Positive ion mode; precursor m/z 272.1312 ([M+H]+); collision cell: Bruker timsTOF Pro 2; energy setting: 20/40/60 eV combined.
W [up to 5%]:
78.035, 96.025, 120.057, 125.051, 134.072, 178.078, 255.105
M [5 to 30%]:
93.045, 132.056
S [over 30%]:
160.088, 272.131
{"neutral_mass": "271.1233", "formula": "C14H14FN5", "fragments": "255.105 C14H12FN4+; 160.088 C9H10N3+; 132.056 C7H6N3+; 93.045 C5H5N2+; 78.035 C5H4N+", "smiles": "c12ccccn1c(CCCNc1ncccc1F)nn2", "name": "3-fluoro-N-(3-{[1,2,4]triazolo[4,3-a]pyridin-3-yl}propyl)pyridin-2-amine"}
